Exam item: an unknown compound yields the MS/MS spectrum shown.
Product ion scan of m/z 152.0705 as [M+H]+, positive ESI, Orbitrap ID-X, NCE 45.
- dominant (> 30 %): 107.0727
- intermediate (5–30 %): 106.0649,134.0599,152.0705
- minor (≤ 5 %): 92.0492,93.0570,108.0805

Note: [M+H]+ assumed; M = 152.0705 - 1.0073 = 151.0632 Da.
With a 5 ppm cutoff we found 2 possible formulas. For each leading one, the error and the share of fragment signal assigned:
C8H9NO2 -0.7 ppm, 100%
C3H10ClN5 +5.0 ppm, 0%
Peak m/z 107.0727 is consistent with C7H9N+, a subformula of C8H9NO2 but not of C3H10ClN5.
Chosen: C8H9NO2. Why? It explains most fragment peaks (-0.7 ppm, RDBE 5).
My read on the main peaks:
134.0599 C8H8NO+, loss of water (H2O)
107.0727 C7H9N+, loss of CHO2
106.0649 C7H8N+, loss of formic acid (or H2O + CO) (CH2O2)
Assign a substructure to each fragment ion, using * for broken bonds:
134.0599 *C(=O)Cc1cccnc1C
107.0727 *Cc1cccnc1C
106.0649 *Cc1cccnc1C
With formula C8H9NO2, the structure that explains the spectrum is Cc1ncccc1CC(=O)O.
